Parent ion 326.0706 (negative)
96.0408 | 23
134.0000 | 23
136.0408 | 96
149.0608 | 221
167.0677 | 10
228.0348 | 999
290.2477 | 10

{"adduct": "[M-H]-", "neutral_mass": "327.0777", "formula": "C14H17NO6S", "smiles": "O=C(O)C1CC(NS(=O)(=O)c2ccc3c(c2)OCCCO3)C1", "name": "(1r,3r)-3-(3,4-dihydro-2H-1,5-benzodioxepine-7-sulfonamido)cyclobutane-1-carboxylic acid", "instrument": "Bruker timsTOF Pro 2", "collision_energy": "40 eV", "ccs": "176.5"}
